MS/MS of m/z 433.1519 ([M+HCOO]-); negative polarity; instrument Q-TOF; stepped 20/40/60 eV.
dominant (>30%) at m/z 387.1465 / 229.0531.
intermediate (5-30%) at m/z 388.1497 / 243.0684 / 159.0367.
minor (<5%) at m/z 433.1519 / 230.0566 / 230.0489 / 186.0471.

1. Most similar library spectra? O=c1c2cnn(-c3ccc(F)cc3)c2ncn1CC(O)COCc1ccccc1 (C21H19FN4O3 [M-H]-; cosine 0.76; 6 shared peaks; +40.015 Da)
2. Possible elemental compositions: C15H26ClN6O2P (-1.7 ppm), C19H21FN4O4 (-2.5 ppm), C18H28O7S (-4.8 ppm), C20H19F3N4O (+6.7 ppm), C14H27F2N2O6P (-9.7 ppm); 114 CHNOPSFCl formulas within 10 ppm
3. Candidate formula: C19H21FN4O4
4. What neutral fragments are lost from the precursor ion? CH2O2 (formic acid from the adduct) to 387.1465
5. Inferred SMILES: O=c1c2cnn(-c3ccc(F)cc3)c2ncn1CC(O)COC1CCOCC1
